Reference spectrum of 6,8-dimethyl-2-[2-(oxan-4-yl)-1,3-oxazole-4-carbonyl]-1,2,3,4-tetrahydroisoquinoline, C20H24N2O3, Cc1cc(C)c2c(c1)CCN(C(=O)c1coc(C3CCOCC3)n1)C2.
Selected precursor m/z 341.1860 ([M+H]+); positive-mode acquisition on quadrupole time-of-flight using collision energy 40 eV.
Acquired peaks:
(94.066 18)
(105.071 12)
(122.060 17)
(124.076 15)
(130.078 19)
(134.061 12)
(145.102 72)
(150.056 30)
(152.071 28)
(160.112 12)
(162.056 13)
(180.066 100)
